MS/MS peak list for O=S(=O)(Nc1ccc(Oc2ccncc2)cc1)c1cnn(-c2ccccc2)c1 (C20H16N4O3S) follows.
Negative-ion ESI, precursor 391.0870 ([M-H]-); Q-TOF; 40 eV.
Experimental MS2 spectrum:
92.0511 7
141.0458 98
143.0615 100
184.0639 14
207.0241 19
222.0798 31
300.1153 14
313.0534 7
316.1097 5
391.0879 18
Ion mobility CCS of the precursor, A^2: 197.1
